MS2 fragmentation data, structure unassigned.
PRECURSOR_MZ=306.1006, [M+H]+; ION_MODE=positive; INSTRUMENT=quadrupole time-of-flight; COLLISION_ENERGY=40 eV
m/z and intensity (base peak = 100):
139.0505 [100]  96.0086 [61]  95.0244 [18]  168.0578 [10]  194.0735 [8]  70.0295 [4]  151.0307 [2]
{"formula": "C15H16ClN3O2", "name": "N-[2-(5-chloro-1,2,3,4-tetrahydroisoquinolin-2-yl)ethyl]-1,2-oxazole-3-carboxamide", "smiles": "O=C(NCCN1CCc2c(Cl)cccc2C1)c1ccon1"}
